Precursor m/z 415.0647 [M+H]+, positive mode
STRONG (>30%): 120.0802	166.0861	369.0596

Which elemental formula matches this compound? C20H19BrN2O3. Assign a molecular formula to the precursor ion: C20H20BrN2O3+. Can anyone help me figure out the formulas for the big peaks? 369.0596 C19H18BrN2O+; 166.0861 C9H12NO2+; 120.0802 C8H10N+. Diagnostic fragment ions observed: 120.0802 = phenylalanine immonium. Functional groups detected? carboxylic acid, amide, benzene ring, indole, aryl bromide. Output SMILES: O=C(CCn1ccc2cc(Br)ccc21)NC(Cc1ccccc1)C(=O)O. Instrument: Orbitrap ID-X. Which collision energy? 20% (normalized).
